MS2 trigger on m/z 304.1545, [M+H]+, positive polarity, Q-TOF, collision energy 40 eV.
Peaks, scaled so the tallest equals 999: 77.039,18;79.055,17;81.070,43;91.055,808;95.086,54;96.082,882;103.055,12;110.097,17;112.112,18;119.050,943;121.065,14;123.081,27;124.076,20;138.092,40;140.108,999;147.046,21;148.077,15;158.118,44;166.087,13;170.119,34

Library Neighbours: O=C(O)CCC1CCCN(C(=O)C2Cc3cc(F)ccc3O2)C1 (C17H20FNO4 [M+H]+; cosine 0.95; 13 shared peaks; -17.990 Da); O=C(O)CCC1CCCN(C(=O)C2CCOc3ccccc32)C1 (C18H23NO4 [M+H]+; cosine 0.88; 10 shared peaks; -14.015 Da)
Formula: C17H21NO4
Rdbe: 8
Smiles: O=C(O)CCC1CCCN(C(=O)C2COc3ccccc32)C1
